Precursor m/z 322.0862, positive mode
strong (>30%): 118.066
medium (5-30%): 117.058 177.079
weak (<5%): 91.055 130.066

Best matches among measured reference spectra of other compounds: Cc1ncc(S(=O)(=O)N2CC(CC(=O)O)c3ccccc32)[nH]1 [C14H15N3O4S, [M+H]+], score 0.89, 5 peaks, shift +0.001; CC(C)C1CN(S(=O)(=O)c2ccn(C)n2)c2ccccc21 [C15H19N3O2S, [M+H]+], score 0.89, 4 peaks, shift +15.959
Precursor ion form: [M+H]+
From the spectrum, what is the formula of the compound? C14H15N3O4S
What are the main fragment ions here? 177.079 C10H11NO2+, 118.066 C8H8N+, 117.058 C8H7N+
Deduced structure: Cn1ccc(S(=O)(=O)N2CC(CC(=O)O)c3ccccc32)n1
Name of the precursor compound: 2-{1-[(1-methyl-1H-pyrazol-3-yl)sulfonyl]-2,3-dihydro-1H-indol-3-yl}acetic acid
Instrument: Bruker timsTOF Pro 2
CE: 40 eV
CCS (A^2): 164.9
